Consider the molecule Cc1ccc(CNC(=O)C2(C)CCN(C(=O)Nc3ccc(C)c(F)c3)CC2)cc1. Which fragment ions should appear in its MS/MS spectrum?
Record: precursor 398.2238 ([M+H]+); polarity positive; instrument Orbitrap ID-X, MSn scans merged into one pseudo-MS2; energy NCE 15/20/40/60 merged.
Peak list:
41.039: 18% C3H5+
42.034: 32% C2H4N+
56.049: 33% C3H6N+
69.070: 17% C5H9+
71.085: 3% C5H11+
83.049: 2% C5H7O+
93.057: 3% C6H7N+
98.096: 98% C6H12N+
105.070: 13% C8H9+
126.091: 100% C7H12NO+
273.160: 13% C16H21N2O2+
288.171: 2% C16H22N3O2+
398.224: 9% C23H29FN3O2+
